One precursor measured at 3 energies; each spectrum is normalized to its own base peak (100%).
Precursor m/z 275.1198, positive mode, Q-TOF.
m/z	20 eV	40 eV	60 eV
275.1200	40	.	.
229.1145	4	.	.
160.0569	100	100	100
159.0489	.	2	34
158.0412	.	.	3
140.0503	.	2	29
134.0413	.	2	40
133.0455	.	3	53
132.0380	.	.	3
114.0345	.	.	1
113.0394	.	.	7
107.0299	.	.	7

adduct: [M+H]+
fragments: 160.0569 C10H7FN+; 159.0489 C10H6FN+
formula: C15H15FN2O2
smiles: O=C(O)C1CCCN1Cc1ccc(F)c2cccnc12
name: (2R)-1-[(5-fluoroquinolin-8-yl)methyl]pyrrolidine-2-carboxylic acid
